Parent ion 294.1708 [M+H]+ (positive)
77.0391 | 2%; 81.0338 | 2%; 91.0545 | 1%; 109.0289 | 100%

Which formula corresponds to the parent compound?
C16H23NO4
Any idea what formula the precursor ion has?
C16H24NO4+
What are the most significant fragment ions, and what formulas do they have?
109.0289 C6H5O2+
Which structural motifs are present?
amide, alcohol, piperidine, furan
Which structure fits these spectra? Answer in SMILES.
CCOC1CC(O)C12CCN(C(=O)c1ccoc1C)CC2
Annotated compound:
3-ethoxy-7-(2-methylfuran-3-carbonyl)-7-azaspiro[3.5]nonan-1-ol
Instrument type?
Bruker timsTOF Pro 2
Collision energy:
60 eV
Collision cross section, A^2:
169.4
